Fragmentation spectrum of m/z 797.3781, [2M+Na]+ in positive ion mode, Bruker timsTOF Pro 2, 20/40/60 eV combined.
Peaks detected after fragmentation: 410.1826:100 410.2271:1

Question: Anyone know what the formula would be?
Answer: C19H25F4N3O
Question: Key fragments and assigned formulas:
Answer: 410.1826 C19H25F4N3NaO+
